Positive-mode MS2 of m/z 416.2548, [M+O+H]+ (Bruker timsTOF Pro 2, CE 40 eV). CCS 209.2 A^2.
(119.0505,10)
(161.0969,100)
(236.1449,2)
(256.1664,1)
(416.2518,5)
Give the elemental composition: C23H33N3O3
Write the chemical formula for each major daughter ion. 161.0969 C11H13O+; 119.0505 C8H7O+
m/z 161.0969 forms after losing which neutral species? C12H21N3O3
Proposed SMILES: CC1(C)Cc2cccc(CN3CCC(C(=O)N4CCC(C(N)=O)CC4)CC3)c2O1
